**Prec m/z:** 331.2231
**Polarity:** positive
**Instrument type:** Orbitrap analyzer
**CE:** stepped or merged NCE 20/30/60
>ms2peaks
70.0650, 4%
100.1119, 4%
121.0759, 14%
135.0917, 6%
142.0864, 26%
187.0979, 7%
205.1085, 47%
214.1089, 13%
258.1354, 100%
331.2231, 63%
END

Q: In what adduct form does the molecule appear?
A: [M+H]+
Q: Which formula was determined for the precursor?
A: C17H27N6O+
Q: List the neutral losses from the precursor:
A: C4H11N (diethylamine) to 258.1354
Q: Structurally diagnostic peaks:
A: 70.0650 = pyrrolinium (proline/pyrrolidine immonium)
Q: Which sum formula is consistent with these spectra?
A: C17H26N6O
Q: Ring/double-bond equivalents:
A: 8
Q: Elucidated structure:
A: n1ccc2nc(C(=O)NCCN(CC)CC)cc(N3CCCC3)n12
Q: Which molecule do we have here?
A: N-[2-(DIETHYLAMINO)ETHYL]-7-(PYRROLIDIN-1-YL)PYRAZOLO[1,5-A]PYRIMIDINE-5-CARBOXAMIDE
